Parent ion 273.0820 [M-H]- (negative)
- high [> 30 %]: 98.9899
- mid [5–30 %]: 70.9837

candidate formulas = C13H14N4OS (+1.6 ppm), C9H19FO6S (+2.3 ppm), C7H17Cl2FN6 (+6.2 ppm); 32 CHNOPSFCl formulas within 10 ppm
formula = C13H14N4OS
smiles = O=C(NC1CC1)c1ccc(CSc2nnc[nH]2)cc1
name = N-cyclopropyl-4-[(4H-1,2,4-triazol-3-ylsulfanyl)methyl]benzamide
instrument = Bruker timsTOF Pro 2
collision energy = 40 eV
ccs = 166.1
